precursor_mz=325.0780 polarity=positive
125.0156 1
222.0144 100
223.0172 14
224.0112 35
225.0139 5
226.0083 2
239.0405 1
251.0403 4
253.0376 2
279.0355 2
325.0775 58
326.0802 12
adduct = [M+H]+
formula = C15H17ClN2O2S
smiles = CCOCC(=O)NCc1csc(Cc2ccc(Cl)cc2)n1
instrument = Bruker timsTOF Pro 2
collision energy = 20 eV
ccs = 175.4
